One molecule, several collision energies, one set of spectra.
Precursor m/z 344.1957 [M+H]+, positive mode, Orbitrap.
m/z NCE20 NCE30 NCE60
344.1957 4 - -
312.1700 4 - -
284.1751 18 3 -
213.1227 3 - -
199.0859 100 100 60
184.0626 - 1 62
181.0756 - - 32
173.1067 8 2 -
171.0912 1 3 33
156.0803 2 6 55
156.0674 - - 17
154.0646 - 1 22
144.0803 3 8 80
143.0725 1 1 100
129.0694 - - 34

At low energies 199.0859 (C12H11N2O+) dominates the spectrum; 143.0725 (C10H9N+) does so at high energies.
{"fragments": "284.1751 C17H22N3O+; 199.0859 C12H11N2O+; 184.0626 C11H8N2O+; 181.0756 C12H9N2+; 171.0912 C11H11N2+; 156.0803 C11H10N+; 156.0674 C10H8N2+; 154.0646 C11H8N+", "formula": "C19H25N3O3", "class": "Organic acids and derivatives / Carboxylic acids and derivatives", "smiles": "C1Cc2c([nH]c3ccccc23)CN1C(=O)NC(CC(C)C)C(=O)OC"}
